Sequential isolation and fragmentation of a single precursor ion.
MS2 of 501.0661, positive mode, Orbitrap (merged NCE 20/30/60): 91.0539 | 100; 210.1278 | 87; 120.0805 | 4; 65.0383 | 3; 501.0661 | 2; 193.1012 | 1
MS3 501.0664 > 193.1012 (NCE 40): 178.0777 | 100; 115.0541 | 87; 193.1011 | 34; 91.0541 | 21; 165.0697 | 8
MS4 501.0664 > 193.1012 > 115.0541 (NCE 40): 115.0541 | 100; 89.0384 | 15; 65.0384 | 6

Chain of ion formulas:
C23H22IN2O3+ -(C8H9IN2O3)-> C15H13+ -(C6H6)-> C9H7+
{"adduct": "[M+H]+", "formula": "C23H21IN2O3", "smiles": "O=C(O)c1cc(I)ccc1NC(=O)C(Cc1ccccc1)NCc1ccccc1"}
